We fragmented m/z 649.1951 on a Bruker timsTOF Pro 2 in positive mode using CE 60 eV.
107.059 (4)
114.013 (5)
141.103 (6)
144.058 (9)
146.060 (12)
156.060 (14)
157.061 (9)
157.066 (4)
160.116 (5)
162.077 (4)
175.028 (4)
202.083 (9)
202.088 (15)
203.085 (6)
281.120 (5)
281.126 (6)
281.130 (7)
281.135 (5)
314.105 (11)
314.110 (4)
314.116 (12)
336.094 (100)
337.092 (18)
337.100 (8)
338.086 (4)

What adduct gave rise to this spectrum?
[2M+Na]+
Formula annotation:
C12H19N5OS2
Which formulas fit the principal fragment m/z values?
144.058 C5H10N3S+; 141.103 C7H13N2O+; 107.059 C6H7N2+
Any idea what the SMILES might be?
CC(C)Nc1nnc(SCc2nnc(C(C)(C)C)o2)s1
